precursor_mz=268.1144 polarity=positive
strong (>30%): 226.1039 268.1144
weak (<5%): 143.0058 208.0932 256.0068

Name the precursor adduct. [M+H]+. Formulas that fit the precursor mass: C14H15F2NO2 (+0.1 ppm), C9H16ClF2N5 (+3.3 ppm), C17H17NS (-3.9 ppm), C10H22NO3PS (+5.0 ppm); 11 CHNOPSFCl formulas within 5 ppm. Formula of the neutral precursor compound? C14H15F2NO2. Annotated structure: CC(=O)N1CCC(C(=O)c2ccc(F)cc2F)CC1. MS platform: Orbitrap ID-X. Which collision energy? 20% (normalized).
